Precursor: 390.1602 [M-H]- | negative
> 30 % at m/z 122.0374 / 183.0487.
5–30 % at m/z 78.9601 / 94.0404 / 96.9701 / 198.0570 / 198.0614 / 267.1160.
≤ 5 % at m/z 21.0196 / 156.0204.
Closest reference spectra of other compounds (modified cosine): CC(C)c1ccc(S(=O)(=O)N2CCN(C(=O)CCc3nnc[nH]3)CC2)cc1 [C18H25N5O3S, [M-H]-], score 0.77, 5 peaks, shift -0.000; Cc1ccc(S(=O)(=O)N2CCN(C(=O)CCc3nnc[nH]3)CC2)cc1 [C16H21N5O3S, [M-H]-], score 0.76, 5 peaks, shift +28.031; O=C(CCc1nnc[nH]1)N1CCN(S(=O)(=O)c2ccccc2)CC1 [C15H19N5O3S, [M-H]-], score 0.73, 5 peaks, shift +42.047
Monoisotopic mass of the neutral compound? 391.1678
Give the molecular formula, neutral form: C18H25N5O3S
Predicted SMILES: CCCc1ccc(S(=O)(=O)N2CCN(C(=O)CCc3nnc[nH]3)CC2)cc1
Which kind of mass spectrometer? Bruker timsTOF Pro 2
Collision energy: 60 eV
Collision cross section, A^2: 198.0
